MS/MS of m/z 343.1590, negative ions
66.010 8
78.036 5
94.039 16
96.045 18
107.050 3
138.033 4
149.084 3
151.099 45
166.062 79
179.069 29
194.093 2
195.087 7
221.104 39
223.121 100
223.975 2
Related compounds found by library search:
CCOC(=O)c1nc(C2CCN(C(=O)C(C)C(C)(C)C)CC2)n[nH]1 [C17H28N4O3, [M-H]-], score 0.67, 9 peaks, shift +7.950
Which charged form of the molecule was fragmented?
[M-H]-
State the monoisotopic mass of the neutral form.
344.1660
Formula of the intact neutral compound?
C15H22F2N4O3
Precursor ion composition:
C15H21F2N4O3-
Q: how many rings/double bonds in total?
6
Annotated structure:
CCOC(=O)c1nc(C2CCN(C(=O)CCC(C)(F)F)CC2)n[nH]1
Instrument:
Bruker timsTOF Pro 2
Which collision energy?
60 eV
Collision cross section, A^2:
190.3
